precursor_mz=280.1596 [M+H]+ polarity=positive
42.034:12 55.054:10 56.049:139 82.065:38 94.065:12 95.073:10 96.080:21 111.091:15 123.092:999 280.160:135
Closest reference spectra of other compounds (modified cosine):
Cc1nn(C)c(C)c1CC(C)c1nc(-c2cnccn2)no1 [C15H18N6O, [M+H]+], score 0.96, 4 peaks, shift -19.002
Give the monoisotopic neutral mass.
279.1518
Candidate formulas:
C14H27Cl2N (+1.0 ppm), C13H21N5S (+2.0 ppm), C10H22FN5OS (-2.1 ppm), C12H26ClN3S (-4.6 ppm); 6 CHNOPSFCl formulas within 5 ppm
From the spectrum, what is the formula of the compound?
C13H21N5S
Product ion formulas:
123.092 C7H11N2+
What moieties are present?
pyrazole
Molecular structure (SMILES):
Cc1nn(C)c(C)c1CNc1nc(C(C)(C)C)ns1
MS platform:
Orbitrap ID-X
Collision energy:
merged NCE 15/20/30/60
